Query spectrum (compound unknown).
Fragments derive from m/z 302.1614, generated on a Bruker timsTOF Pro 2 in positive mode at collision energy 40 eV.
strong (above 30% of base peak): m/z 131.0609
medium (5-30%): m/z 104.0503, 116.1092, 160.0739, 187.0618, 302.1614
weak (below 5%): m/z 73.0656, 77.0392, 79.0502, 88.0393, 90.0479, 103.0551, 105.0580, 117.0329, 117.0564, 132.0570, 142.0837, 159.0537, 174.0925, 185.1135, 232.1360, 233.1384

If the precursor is [M+H]+, then M = 302.1614 - 1.0073 = 301.1541 Da.
With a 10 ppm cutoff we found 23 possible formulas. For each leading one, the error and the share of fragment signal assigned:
C15H19N5O2 +0.8 ppm, 97%
C10H19F4N5O +5.1 ppm, 33%
C13H18F3N5 +8.9 ppm, 89%
C15H24FNO2S +9.8 ppm, 38%
m/z 116.1092: C6H14NO+ (C15H19N5O2); unassigned (C13H18F3N5).
C15H19N5O2 accounts for the largest share of fragment intensity and is selected (+0.8 ppm, RDBE 9).
Can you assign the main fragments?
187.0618 C9H7N4O+, loss of C6H13NO
116.1092 C6H14NO+, loss of C9H6N4O
104.0503 C7H6N+, loss of C8H14N4O2
103.0551 C8H7+, loss of C7H13N5O2
The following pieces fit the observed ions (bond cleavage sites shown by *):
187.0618 *C(=O)Cc1ccc(-n2cnnn2)cc1
116.1092 *N1CCOC(C)(C)C1
Identified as 1-(2,2-dimethylmorpholin-4-yl)-2-[4-(1H-1,2,3,4-tetrazol-1-yl)phenyl]ethan-1-one (C15H19N5O2); SMILES: CC1(C)CN(C(=O)Cc2ccc(-n3cnnn3)cc2)CCO1
